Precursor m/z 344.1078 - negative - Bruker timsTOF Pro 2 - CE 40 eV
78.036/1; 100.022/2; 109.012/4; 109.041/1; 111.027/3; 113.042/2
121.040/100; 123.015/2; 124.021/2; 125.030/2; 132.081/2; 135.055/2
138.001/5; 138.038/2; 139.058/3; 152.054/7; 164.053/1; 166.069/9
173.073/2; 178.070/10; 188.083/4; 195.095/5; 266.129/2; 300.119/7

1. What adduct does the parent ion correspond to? [M-H]-
2. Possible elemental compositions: C9H21ClFN7O2S (+0.2 ppm), C17H19N3O3S (+1.1 ppm), C14H20FN3O4S (-2.3 ppm), C13H19N3O8 (-6.2 ppm), C19H17F2NO3 (-7.5 ppm); 72 CHNOPSFCl formulas within 10 ppm
3. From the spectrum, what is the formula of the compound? C17H19N3O3S
4. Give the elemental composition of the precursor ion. C17H18N3O3S-
5. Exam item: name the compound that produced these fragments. 6-{[3-(4,5,6,7-tetrahydro-1,3-benzothiazol-2-yl)propyl]carbamoyl}pyridine-3-carboxylic acid
6. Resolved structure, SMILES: O=C(O)c1ccc(C(=O)NCCCc2nc3c(s2)CCCC3)nc1
